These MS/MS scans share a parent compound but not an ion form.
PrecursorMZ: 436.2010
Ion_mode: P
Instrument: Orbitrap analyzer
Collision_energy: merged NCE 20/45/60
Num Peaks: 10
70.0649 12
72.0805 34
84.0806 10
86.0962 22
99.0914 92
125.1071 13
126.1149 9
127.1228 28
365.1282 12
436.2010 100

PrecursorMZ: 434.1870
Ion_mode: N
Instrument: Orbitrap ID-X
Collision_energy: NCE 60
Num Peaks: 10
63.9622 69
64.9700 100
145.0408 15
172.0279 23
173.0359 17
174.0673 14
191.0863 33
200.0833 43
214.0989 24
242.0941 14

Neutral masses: 435.1937 from 436.2010 as [M+H]+; 435.1943 from 434.1870 as [M-H]-.
Formula	C20H29N5O4S
Fragments	from the [M+H]+ precursor, 127.1228 C7H15N2+; 125.1071 C7H13N2+; 99.0914 C5H11N2+; 86.0962 C5H12N+; 72.0805 C4H10N+
Smiles	CCCN1CCN(S(=O)(=O)c2cc(-c3[nH]ncc3C(=O)N3CCCC3)oc2C)CC1
Name	1-({2-METHYL-5-[4-(PYRROLIDINE-1-CARBONYL)-1H-PYRAZOL-5-YL]FURAN-3-YL}SULFONYL)-4-PROPYLPIPERAZINE
